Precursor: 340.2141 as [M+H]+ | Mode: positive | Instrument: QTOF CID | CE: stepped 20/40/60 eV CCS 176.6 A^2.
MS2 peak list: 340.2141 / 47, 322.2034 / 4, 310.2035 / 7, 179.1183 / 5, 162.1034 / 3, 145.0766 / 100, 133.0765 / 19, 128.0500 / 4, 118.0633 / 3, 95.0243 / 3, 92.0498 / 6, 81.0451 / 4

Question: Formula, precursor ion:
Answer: C19H26N5O+
Question: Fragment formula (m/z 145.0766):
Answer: C9H9N2+
Question: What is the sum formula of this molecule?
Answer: C19H25N5O
Question: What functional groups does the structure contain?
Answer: secondary amine, benzene ring, imidazole, pyrazole
Question: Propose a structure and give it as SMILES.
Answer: CC(C)n1nccc1C1OCCC1NCc1nc2ccccc2n1C
